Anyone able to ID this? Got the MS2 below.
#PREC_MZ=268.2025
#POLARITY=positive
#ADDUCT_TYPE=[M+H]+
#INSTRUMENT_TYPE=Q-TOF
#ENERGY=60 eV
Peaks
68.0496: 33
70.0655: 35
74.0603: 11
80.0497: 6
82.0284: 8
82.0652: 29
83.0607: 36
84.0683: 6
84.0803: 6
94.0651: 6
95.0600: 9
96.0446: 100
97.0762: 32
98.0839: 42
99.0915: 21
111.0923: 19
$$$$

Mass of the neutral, [M+H]+ basis: 268.2025 - 1.0073 = 267.1952 Da
Formula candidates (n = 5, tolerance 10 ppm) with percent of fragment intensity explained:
C7H25N9S -0.5 ppm, 27%
C14H25N3O2 +2.0 ppm, 100%
C11H26FN3O3 -2.2 ppm, 3%
C9H26ClN7 +5.2 ppm, 0%
C7H22FN9O +7.8 ppm, 30%
The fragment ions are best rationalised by C14H25N3O2 (delta +2.0 ppm, RDBE 4).
Peak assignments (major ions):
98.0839 C5H10N2+, loss of C9H16NO2
96.0446 C5H6NO+, loss of C9H20N2O
83.0607 C4H7N2+, loss of C10H19NO2
70.0655 C4H8N+, loss of C10H18N2O2
68.0496 C4H6N+, loss of C10H20N2O2
Interpreted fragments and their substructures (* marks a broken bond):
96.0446 *Cc1cc(C)no1
83.0607 *N1CCN(*)CC1
Compound: Cc1cc(CN2CCN(CCC(C)(C)O)CC2)on1; Formula: C14H25N3O2
